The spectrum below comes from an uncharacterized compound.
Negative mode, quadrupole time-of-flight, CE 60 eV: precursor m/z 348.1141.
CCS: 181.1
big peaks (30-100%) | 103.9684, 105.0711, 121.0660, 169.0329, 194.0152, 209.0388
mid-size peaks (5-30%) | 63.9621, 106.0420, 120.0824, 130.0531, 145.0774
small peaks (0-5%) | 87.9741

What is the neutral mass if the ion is [M-H]-? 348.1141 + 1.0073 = 349.1214 Da.
10 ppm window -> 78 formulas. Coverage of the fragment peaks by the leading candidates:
C15H19N5O3S +1.5 ppm, 100%
C12H20FN5O4S -1.8 ppm, 100%
C13H24N3O4PS -3.3 ppm, 100%
C14H24ClN3O3S -3.8 ppm, 100%
Tied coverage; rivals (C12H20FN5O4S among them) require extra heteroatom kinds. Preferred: C15H19N5O3S, +1.5 ppm, RDBE 9.
Annotated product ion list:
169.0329 C8H9O2S-, loss of C7H9N5O
105.0711 C8H9-, loss of C7H9N5O3S
63.9621 O2S-, loss of C15H18N5O
Fragment-to-structure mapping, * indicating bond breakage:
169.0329 *S(=O)(=O)c1cccc(CC)c1
105.0711 *c1cccc(CC)c1
It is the C15H19N5O3S compound drawn as CCc1cccc(S(=O)(=O)Nc2[nH]nnc2C(=O)N2CCCC2)c1.
